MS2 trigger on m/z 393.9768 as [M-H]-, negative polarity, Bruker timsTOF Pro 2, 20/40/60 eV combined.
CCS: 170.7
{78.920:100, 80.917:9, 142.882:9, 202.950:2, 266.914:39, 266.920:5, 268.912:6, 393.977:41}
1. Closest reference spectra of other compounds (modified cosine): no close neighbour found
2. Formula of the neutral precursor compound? C13H15BrFNO5S
3. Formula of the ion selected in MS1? C13H14BrFNO5S-
4. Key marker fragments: 78.920 = bromide
5. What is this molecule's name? (2S,5S)-1-(6-bromo-2-fluoro-3-methoxybenzenesulfonyl)-5-methylpyrrolidine-2-carboxylic acid
6. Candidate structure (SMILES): COc1ccc(Br)c(S(=O)(=O)N2C(C)CCC2C(=O)O)c1F
